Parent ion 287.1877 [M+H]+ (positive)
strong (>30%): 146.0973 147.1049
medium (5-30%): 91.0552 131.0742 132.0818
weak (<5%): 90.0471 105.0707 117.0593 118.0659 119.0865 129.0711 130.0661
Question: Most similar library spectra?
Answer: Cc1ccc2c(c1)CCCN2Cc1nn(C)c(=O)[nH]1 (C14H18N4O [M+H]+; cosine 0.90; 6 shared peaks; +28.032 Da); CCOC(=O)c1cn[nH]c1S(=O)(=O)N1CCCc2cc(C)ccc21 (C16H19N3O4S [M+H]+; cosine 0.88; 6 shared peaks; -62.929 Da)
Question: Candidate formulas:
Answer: C13H23FN4O2 (-0.3 ppm), C14H27N2O2P (-2.1 ppm), C16H22N4O (+3.7 ppm), C10H24F2N4O3 (-4.3 ppm); 11 CHNOPSFCl formulas within 10 ppm
Question: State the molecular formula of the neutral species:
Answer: C16H22N4O
Question: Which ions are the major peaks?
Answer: 147.1049 C10H13N+, 146.0973 C10H12N+, 132.0818 C9H10N+
Question: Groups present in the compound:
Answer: amide; aniline nitrogen; benzene ring; pyrazole
Question: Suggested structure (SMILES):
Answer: CCC(Nc1cccc(Cn2nc(C)cc2C)c1)C(N)=O
Question: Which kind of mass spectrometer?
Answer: Bruker timsTOF Pro 2
Question: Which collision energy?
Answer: 40 eV
